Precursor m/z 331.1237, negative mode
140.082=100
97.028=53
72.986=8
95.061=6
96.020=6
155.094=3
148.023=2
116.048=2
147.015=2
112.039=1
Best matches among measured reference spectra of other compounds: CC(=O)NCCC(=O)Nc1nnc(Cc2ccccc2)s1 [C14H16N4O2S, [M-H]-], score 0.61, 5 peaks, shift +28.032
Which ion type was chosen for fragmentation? [M-H]-
Chemical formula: C16H20N4O2S
What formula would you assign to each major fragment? 95.061 C5H7N2-
Assigned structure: CC(=O)NC(C(=O)Nc1nnc(Cc2ccccc2)s1)C(C)C
Instrument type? Bruker timsTOF Pro 2
CE: 60 eV
Collision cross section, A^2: 188.0
